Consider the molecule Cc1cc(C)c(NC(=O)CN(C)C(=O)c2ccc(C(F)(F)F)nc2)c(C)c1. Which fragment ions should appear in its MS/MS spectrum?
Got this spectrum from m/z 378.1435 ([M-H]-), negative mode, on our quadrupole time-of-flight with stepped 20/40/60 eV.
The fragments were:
m/z:68.9965 intensity:5.9
m/z:76.0195 intensity:2.5
m/z:132.0331 intensity:2.8
m/z:134.0974 intensity:4.1
m/z:146.0227 intensity:100.0
m/z:147.0559 intensity:6.3
m/z:197.0535 intensity:17.6
m/z:200.0209 intensity:8.5
m/z:202.0363 intensity:33.9
m/z:215.0427 intensity:4.9
m/z:216.0902 intensity:4.6
m/z:217.0593 intensity:48.4
m/z:231.1146 intensity:11.4
m/z:243.0401 intensity:4.3
m/z:378.1443 intensity:81.6
CCS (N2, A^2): 189.2
